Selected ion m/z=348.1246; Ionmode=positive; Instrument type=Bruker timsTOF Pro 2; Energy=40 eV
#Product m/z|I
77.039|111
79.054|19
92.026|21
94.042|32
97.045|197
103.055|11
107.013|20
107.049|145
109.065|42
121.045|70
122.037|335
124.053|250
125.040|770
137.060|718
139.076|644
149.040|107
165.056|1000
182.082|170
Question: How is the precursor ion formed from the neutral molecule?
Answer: [M+H]+
Question: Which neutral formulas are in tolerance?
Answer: C18H18FNO5 (+1.2 ppm), C13H19ClFN5O3 (+3.7 ppm), C12H19FN5O4P (+4.2 ppm), C15H18N5O3P (+7.5 ppm); 77 CHNOPSFCl formulas within 10 ppm
Question: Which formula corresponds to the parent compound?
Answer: C18H18FNO5
Question: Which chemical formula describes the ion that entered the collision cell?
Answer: C18H19FNO5+
Question: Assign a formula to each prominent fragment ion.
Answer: 149.040 C9H6FO+; 139.076 C8H11O2+; 137.060 C8H9O2+; 122.037 C7H6O2+; 121.045 C8H6F+; 107.049 C7H7O+; 97.045 C6H6F+; 77.039 C6H5+
Question: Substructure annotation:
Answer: carboxylic acid; amide; methoxy; benzene ring; aryl fluoride
Question: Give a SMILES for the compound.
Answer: COc1cc(OC)cc(C(=O)NC(CC(=O)O)c2ccc(F)cc2)c1
